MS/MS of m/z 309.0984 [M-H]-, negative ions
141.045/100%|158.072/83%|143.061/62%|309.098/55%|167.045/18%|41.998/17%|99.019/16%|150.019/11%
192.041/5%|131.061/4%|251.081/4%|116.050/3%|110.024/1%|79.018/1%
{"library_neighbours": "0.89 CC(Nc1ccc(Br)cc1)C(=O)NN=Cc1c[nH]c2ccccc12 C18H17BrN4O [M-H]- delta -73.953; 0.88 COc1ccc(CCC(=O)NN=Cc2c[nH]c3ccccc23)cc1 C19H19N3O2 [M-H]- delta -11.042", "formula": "C16H14N4O3", "smiles": "O=C(CNC(=O)c1ccco1)NN=Cc1c[nH]c2ccccc12", "instrument": "Orbitrap ID-X", "collision_energy": "30% (normalized)"}
